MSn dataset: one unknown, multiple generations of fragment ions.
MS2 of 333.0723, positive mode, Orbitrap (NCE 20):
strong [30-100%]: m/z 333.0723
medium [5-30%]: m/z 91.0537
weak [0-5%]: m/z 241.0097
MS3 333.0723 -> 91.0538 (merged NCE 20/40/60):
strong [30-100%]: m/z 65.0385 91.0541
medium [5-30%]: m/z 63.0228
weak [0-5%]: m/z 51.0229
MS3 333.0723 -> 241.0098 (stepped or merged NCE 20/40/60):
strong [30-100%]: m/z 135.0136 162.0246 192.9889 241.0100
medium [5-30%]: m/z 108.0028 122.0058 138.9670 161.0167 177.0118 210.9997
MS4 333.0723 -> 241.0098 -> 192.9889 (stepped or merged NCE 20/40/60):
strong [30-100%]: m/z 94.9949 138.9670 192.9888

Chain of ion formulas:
C16H17N2O2S2+ -(C9H10N2O2S2)-> C7H7+
C16H17N2O2S2+ -(C7H8)-> C9H9N2O2S2+ -(CH4O2)-> C8H5N2S2+
1. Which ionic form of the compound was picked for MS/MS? [M+H]+
2. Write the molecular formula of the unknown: C16H16N2O2S2
3. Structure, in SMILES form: CN(Cc1ccccc1)c1nc2c(S(C)(=O)=O)cccc2s1
